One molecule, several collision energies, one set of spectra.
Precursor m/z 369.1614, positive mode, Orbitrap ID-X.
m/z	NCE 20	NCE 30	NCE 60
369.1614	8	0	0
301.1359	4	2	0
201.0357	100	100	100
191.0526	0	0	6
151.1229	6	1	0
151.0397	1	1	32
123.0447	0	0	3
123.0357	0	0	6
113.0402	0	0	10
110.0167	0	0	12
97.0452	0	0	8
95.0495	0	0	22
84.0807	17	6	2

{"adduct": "[M+H]+", "fragments": "201.0357 C9H7F2O3+; 95.0495 C6H7O+; 84.0807 C5H10N+", "formula": "C18H22F2N2O4", "smiles": "COc1ccc(C(=O)N2CCC(NC(=O)C3CC3)CC2)cc1OC(F)F"}
